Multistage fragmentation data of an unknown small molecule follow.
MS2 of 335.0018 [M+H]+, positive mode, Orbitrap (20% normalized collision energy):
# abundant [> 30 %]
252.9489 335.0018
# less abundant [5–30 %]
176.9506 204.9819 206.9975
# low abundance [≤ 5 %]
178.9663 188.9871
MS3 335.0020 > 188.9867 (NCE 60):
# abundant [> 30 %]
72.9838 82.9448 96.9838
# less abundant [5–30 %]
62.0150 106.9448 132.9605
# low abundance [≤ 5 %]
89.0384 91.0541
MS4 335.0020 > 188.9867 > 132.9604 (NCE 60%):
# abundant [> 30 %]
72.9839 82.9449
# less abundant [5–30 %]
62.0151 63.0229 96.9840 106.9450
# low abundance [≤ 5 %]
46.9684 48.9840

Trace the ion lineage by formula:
C12H13Cl2N2O3S+ -(C4H6N2O2S)-> C8H7Cl2O+ -(C3H4O)-> C5H3Cl2+
Assigned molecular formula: C12H12Cl2N2O3S
Any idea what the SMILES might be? CCOc1cc(Cl)c(S(=O)(=O)n2ccnc2C)cc1Cl
